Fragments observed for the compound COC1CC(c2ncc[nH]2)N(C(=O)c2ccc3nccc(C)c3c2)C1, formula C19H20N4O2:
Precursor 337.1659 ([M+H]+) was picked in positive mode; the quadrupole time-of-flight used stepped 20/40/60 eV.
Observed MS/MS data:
mz = { 78.0341, 95.0604, 115.0547, 119.0609, 140.0501, 141.0578, 142.0658, 162.0557, 170.0609, 187.0875, 211.0869, 238.0988, 243.1134, 305.1388, 337.1661 };
rel = { 5, 2, 40, 98, 4, 3, 61, 3, 100, 5, 2, 2, 9, 2, 61 };
